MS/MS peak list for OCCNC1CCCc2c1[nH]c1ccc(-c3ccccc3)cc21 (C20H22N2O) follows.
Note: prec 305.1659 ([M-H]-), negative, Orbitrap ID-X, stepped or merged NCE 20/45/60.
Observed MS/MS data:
218.0970 4
242.0968 2
244.1124 36
245.1202 5
246.1280 7
259.1233 6
261.1391 2
305.1647 100
